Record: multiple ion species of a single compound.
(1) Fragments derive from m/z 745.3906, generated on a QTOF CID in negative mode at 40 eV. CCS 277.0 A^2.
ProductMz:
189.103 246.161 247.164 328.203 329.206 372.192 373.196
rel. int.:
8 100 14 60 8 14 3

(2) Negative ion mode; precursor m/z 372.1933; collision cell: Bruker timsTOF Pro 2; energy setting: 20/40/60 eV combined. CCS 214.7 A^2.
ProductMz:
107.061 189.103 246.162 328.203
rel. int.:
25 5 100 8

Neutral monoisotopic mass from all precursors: 373.1989 from 745.3906 as [2M-H]-, 373.2006 from 372.1933 as [M-H]-.
- Suggest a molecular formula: C20H27N3O4
- Assign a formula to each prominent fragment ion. from the [2M-H]- precursor, 372.192 C20H26N3O4-; 328.203 C19H26N3O2-; 246.161 C14H20N3O-; 189.103 C11H13N2O-
- Assigned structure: O=C(Nc1cccc(NC(=O)CN2CCCCCC2)c1)C1(C(=O)O)CCC1
- Common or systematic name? 1-({3-[2-(azepan-1-yl)acetamido]phenyl}carbamoyl)cyclobutane-1-carboxylic acid
